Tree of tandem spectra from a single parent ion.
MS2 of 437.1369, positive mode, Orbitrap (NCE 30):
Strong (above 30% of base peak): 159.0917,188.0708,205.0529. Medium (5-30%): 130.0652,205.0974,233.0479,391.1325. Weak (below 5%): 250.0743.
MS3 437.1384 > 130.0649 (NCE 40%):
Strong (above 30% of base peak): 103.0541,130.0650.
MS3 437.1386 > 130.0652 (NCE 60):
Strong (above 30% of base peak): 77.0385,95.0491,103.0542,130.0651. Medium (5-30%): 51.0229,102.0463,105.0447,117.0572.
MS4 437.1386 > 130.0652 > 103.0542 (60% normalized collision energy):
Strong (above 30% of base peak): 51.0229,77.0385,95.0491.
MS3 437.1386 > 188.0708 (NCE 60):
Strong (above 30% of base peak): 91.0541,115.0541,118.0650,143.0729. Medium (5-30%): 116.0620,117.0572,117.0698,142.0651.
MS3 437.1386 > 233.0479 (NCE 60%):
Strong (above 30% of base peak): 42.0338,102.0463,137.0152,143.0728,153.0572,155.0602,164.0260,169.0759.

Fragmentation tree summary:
C23H22ClN4O3+ -(C14H14ClN3O3)-> C9H8N+ -(CHN)-> C8H7+
C23H22ClN4O3+ -(C12H12ClN3O)-> C11H10NO2+
C23H22ClN4O3+ -(C11H12N2O2)-> C12H10ClN2O+
adduct	[M+H]+
formula	C23H21ClN4O3
smiles	Cc1[nH]nc(-c2ccc(Cl)cc2)c1CC(=O)NC(Cc1c[nH]c2ccccc12)C(=O)O
